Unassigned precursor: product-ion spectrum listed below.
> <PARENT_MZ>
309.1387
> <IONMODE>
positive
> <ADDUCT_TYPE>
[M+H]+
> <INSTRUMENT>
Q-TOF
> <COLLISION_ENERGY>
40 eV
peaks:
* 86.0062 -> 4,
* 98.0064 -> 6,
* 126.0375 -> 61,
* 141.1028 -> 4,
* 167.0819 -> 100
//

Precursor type [M+H]+; M(neutral) = 309.1387 - 1.0073 = 308.1314 Da.
Accurate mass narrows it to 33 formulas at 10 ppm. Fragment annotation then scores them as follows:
C14H20N4O2S +2.4 ppm, 100%
C9H21ClN8S +5.1 ppm, 100%
C11H18F2N4O4 +5.9 ppm, 100%
C16H18F2N2O2 -7.2 ppm, 100%
C9H18F2N8S -9.4 ppm, 100%
Fragments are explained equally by C14H20N4O2S and C9H21ClN8S; identified formula C14H20N4O2S (+2.4 ppm, RDBE 7).
The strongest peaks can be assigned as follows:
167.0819 C8H11N2O2+, loss of C6H10N2S
141.1028 C7H13N2O+, loss of C7H8N2OS
126.0375 C6H8NS+, loss of C8H13N3O2
98.0064 C4H4NS+, loss of C10H17N3O2
86.0062 C3H4NS+, loss of C11H17N3O2
Substructures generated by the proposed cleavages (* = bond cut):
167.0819 *C(=O)Nc1cc(C(C)(C)C)on1
141.1028 *Nc1cc(C(C)(C)C)on1
126.0375 *C(CC)c1nccs1
98.0064 *C(*)c1nccs1
Formula C14H20N4O2S - structure CCC(NC(=O)Nc1cc(C(C)(C)C)on1)c1nccs1.
